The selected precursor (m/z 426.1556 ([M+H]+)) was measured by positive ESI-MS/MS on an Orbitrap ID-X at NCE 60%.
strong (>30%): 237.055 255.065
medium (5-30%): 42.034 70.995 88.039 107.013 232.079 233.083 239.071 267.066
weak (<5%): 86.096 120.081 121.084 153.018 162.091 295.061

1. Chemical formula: C23H23NO7
2. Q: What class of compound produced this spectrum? Flavonoids / Flavones
3. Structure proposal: CC(C)CC(NC(=O)COc1cc(O)c2c(=O)cc(-c3ccccc3)oc2c1)C(=O)O
